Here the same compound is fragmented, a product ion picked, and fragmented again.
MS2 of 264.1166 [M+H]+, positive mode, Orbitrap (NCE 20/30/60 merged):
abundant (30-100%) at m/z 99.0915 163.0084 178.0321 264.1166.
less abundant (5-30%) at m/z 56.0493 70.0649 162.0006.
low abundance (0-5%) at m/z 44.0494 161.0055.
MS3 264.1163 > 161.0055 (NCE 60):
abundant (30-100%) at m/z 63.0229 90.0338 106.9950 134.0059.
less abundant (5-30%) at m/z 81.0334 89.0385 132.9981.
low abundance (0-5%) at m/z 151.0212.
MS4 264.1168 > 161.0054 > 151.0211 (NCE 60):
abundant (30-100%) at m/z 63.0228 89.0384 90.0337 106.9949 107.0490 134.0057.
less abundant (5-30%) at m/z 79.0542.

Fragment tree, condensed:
C13H18N3OS+ -(C4H13N3)-> C9H5OS+
- Suggest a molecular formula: C13H17N3OS
- What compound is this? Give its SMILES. C1CN(Cc2nc3ccc(OC)cc3s2)CCN1
